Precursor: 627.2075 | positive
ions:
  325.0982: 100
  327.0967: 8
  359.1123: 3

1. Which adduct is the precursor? [2M+Na]+
2. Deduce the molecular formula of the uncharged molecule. C16H18N2O2S
3. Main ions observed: 325.0982 C16H18N2NaO2S+
4. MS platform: Bruker timsTOF Pro 2
5. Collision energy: stepped 20/40/60 eV
6. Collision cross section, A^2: 250.9
